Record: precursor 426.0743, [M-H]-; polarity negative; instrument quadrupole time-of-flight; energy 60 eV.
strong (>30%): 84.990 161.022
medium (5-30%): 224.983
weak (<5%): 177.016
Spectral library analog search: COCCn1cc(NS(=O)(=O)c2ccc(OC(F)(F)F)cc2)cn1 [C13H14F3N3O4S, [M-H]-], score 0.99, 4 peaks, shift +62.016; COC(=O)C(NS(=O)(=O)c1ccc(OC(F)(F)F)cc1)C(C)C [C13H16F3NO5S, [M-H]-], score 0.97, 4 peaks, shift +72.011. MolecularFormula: C18H16F3N3O4S. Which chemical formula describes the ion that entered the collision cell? C18H15F3N3O4S-. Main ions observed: 224.983 C7H4F3O3S-, 161.022 C7H4F3O-, 84.990 CF3O-. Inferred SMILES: Cc1c(NS(=O)(=O)c2ccc(OC(F)(F)F)cc2)c(=O)n(-c2ccccc2)n1C. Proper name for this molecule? N-(1,5-dimethyl-3-oxo-2-phenyl-2,3-dihydro-1H-pyrazol-4-yl)-4-(trifluoromethoxy)benzene-1-sulfonamide.
